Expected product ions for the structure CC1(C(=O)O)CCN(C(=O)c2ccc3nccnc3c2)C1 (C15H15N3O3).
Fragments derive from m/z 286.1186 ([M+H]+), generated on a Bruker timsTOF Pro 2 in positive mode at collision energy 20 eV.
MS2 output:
84.081: 0.06
112.076: 0.07
157.040: 1.00
240.114: 0.22
286.119: 0.49
CCS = 165.7
